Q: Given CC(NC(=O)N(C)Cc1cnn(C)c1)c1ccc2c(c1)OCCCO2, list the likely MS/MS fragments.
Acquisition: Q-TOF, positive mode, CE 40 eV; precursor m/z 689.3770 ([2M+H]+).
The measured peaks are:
MAJOR, over 30% | 177.0921 [C11H13O2+], 195.1265, 345.1929 [C18H25N4O3+]
MODERATE, 5 to 30% | 83.0605 [C4H7N2+], 95.0595 [C5H7N2+], 163.0774, 206.1168 [C12H16NO2+]
Ion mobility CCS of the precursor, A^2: 251.9
